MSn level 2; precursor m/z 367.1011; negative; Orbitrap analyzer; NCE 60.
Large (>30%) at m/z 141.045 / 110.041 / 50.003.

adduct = [M-H]-
neutral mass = 368.1085
candidate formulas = C19H14F2N4O2 (-0.3 ppm), C9H12F4N10O2 (+0.8 ppm), C14H26ClN2O3PS (-1.8 ppm), C18H18F2O6 (+3.3 ppm), C8H17ClF4N8O2 (-4.2 ppm); 65 CHNOPSFCl formulas within 5 ppm
formula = C19H14F2N4O2
fragments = 141.045 C9H5N2-, 110.041 C6H5FN-, 50.003 C3N-
smiles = C=CC(=O)Nc1cc(NC(=O)c2cnn(-c3ccccc3F)c2)ccc1F
